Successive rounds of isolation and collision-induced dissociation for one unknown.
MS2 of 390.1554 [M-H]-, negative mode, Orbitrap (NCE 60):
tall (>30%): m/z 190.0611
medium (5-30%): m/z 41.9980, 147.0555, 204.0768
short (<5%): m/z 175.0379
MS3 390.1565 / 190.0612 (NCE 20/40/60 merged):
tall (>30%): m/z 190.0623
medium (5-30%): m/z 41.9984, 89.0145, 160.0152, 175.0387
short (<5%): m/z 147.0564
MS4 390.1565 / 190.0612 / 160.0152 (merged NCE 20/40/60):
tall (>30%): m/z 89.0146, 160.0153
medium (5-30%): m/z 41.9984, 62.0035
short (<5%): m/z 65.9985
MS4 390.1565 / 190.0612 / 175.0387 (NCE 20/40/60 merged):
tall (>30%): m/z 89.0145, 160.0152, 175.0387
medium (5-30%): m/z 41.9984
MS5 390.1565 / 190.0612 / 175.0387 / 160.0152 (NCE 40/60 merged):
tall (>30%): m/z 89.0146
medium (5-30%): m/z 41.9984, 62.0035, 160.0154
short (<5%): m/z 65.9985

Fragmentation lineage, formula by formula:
C21H20N5O3-, minus C12H12N2O gives C9H8N3O2-, minus C2H6 gives C7H2N3O2-
C21H20N5O3-, minus C12H12N2O gives C9H8N3O2-, minus CH3 gives C8H5N3O2-, minus CH3 gives C7H2N3O2-
formula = C21H21N5O3
name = N-[2-(1H-INDOL-3-YL)ETHYL]-1,3,7-TRIMETHYL-2,4-DIOXO-1H,2H,3H,4H-PYRIDO[2,3-D]PYRIMIDINE-5-CARBOXAMIDE
smiles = Cc1cc(C(=O)NCCc2c[nH]c3ccccc23)c2c(=O)n(C)c(=O)n(C)c2n1
